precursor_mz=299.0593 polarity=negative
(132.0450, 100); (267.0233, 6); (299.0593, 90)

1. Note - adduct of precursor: [M-H]-
2. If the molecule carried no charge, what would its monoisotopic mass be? 300.0666
3. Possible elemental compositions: C16H13ClN2O2 (+0.1 ppm), C11H18F2O3S2 (+0.1 ppm), C7H14F5N2O3P (+1.2 ppm), C10H14F2O8 (+3.0 ppm), C14H17FO2S2 (+3.9 ppm); 24 CHNOPSFCl formulas within 5 ppm
4. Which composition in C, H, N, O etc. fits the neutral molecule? C16H13ClN2O2
5. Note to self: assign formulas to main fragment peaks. 132.0450 C8H6NO-
6. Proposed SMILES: Cc1ccc2oc(C(=O)Nc3cccc(Cl)c3C)cc2n1
7. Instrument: Orbitrap ID-X
8. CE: NCE 20
